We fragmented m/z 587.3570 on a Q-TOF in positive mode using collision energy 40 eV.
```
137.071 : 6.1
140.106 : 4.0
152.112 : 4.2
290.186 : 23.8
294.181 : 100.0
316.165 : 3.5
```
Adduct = [2M+H]+
Formula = C15H23N3O3
Precursor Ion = C30H47N6O6+
Smiles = c1(C)c(C(=O)N2CCCC(CCC(=O)O)C2)c(C)nn1C
